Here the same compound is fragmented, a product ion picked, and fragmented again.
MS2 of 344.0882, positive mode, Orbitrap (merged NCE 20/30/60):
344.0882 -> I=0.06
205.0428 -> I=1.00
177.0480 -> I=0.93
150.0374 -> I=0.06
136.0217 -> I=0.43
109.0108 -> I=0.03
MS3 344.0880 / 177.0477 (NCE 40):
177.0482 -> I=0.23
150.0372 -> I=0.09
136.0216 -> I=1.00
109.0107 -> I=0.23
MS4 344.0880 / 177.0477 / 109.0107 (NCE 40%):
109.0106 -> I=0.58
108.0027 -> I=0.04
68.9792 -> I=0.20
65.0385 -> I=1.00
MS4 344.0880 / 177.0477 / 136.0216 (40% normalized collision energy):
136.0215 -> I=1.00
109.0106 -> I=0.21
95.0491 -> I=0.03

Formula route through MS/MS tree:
C17H18N3OS2+, minus C8H9NOS gives C9H9N2S+, minus C3H4N2 gives C6H5S+
C17H18N3OS2+, minus C8H9NOS gives C9H9N2S+, minus C2H3N gives C7H6NS+
Adduct	[M+H]+
Formula	C17H17N3OS2
Smiles	CSc1ccccc1NC(=O)CN(C)c1nc2ccccc2s1
